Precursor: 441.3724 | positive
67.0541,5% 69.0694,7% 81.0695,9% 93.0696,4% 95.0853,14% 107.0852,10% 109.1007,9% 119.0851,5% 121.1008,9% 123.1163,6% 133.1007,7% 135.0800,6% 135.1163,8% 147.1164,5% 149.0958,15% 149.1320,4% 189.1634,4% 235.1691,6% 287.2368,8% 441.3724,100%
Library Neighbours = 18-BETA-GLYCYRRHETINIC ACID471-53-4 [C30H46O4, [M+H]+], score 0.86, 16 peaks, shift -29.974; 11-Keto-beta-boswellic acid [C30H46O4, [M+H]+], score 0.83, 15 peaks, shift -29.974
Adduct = [M+H]+
Neutral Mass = 440.3654
Candidate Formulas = C30H48O2 (-0.7 ppm), C25H49ClN4 (+1.2 ppm), C25H48F4O (+2.3 ppm), C23H45FN6O (+2.8 ppm), C28H47F3 (+4.9 ppm); 8 CHNOPSFCl formulas within 5 ppm
Formula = C30H48O2
Precursor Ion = C30H49O2+
Class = Lipids and lipid-like molecules / Prenol lipids
Np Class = Terpenoids / Triterpenoids
Groups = ketone, alcohol
Smiles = C12(C)CCC3(C)CCC(C)C(C)C3C1=CC(=O)C1C3(C)CCC(O)C(C)(C)C3CCC12C
Name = neoilexonol
Instrument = Orbitrap ID-X, MSn scans merged into one pseudo-MS2
Collision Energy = merged NCE 20/40/45/60
